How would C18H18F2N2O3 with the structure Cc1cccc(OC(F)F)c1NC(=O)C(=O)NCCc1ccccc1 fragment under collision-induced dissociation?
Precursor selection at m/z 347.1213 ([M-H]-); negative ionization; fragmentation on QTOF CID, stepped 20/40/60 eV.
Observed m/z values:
122.062 100
132.046 98 C8H6NO-
148.040 4 C8H6NO2-
172.058 18 C8H8F2NO-
297.124 15 C17H17N2O3-
347.123 58 C18H17F2N2O3-
